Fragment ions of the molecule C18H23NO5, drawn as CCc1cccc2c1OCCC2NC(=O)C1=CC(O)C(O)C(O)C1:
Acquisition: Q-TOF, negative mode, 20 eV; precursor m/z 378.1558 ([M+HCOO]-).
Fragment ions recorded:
strong (>30%): 296.128 [C18H18NO3-] 314.139 [C18H20NO4-] 332.150 [C18H22NO5-]
medium (5-30%): 111.045 [C6H7O2-] 258.113 [C15H16NO3-] 286.145 [C17H20NO3-] 288.123 [C16H18NO4-] 378.155
Collision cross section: 190.7
